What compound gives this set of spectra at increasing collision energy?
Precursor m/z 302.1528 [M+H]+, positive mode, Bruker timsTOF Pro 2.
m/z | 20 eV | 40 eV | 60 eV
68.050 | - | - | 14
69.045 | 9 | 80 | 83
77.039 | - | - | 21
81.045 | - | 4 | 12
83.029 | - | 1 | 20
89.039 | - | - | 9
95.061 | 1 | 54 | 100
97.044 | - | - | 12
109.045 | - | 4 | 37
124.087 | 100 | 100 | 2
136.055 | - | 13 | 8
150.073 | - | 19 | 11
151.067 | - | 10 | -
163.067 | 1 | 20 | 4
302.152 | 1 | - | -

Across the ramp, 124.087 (C6H10N3+) is the base peak at the low end and 95.061 (C5H7N2+) at the high end.
Fragments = 124.087 C6H10N3+, 109.045 C7H6F+, 97.044 C6H6F+, 95.061 C5H7N2+, 81.045 C4H5N2+, 77.039 C6H5+, 69.045 C3H5N2+
Formula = C14H16FN7
Smiles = Cc1ccc(F)c(-n2nnnc2CNCCn2cccn2)c1
